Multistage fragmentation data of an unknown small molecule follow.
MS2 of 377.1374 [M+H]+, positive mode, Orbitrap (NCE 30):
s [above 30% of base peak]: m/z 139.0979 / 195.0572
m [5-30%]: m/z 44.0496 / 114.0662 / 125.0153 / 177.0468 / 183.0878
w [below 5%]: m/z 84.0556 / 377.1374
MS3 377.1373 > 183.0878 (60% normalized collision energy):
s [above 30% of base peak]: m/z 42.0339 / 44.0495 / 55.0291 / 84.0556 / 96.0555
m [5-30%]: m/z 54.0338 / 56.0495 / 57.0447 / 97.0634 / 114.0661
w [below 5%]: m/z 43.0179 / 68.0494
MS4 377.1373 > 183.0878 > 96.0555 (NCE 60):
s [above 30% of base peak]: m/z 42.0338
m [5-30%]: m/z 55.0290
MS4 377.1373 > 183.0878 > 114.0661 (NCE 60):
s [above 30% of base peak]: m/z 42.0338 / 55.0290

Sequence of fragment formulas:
C18H22ClN4O3+ -(C11H11ClO)-> C7H11N4O2+ -(C3H5NO2)-> C4H6N3+
1. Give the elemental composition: C18H21ClN4O3
2. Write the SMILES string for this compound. Cc1nnc2n1CC(C(=O)O)N(C(=O)CC(C)Cc1ccc(Cl)cc1)C2
3. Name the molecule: 7-[4-(4-chlorophenyl)-3-methylbutanoyl]-3-methyl-5H,6H,7H,8H-[1,2,4]triazolo[4,3-a]pyrazine-6-carboxylic acid
